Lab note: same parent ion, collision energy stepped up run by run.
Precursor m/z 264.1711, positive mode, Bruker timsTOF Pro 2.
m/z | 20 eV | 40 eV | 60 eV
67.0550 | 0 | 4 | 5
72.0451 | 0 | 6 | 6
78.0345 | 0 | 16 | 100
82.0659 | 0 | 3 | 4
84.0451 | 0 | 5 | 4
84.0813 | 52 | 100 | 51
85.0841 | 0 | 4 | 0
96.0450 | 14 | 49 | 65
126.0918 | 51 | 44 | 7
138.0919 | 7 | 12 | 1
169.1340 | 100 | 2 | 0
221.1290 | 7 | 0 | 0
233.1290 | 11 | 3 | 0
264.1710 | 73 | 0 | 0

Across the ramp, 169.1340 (C9H17N2O+) is the base peak at the low end and 78.0345 (C5H4N+) at the high end.
adduct: [M+H]+
fragments: 233.1290 C13H17N2O2+, 169.1340 C9H17N2O+, 138.0919 C8H12NO+, 126.0918 C7H12NO+, 96.0450 C5H6NO+, 84.0813 C5H10N+, 78.0345 C5H4N+
formula: C14H21N3O2
smiles: CNCCC(=O)N1CCC(Oc2ccccn2)CC1
